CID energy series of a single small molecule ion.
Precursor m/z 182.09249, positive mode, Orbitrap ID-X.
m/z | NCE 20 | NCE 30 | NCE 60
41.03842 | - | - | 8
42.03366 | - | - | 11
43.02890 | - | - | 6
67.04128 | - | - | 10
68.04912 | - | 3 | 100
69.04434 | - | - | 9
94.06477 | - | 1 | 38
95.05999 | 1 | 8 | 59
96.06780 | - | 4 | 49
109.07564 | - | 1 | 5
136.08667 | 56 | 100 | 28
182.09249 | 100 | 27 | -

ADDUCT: [M+H]+
FRAGMENTS: 136.08667 C7H10N3+
FORMULA: C8H11N3O2
SMILES: c1(CC(=O)O)nc(C2CC2)nn1C
